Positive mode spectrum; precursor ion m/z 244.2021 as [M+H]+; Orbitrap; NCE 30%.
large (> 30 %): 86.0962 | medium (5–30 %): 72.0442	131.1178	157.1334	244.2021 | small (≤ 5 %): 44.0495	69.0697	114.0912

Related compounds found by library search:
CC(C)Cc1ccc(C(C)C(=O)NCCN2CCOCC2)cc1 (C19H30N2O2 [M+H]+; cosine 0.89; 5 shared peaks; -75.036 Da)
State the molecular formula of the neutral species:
C12H25N3O2
List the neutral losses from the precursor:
C4H9NO (morpholine) to 157.1334
Do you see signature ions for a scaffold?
86.0962 = leucine/isoleucine immonium
Key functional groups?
amide; primary amine; tertiary amine; morpholine
Best-matching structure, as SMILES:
CCC(C)C(N)C(=O)NCCN1CCOCC1
